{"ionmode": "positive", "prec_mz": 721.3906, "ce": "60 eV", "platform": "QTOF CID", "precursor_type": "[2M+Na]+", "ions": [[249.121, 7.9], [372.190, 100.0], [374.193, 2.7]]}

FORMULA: C18H27N3O4
SMILES: O=C(O)C1CC2CCC1N2C(=O)C1CCN(C(=O)N2CCCC2)CC1
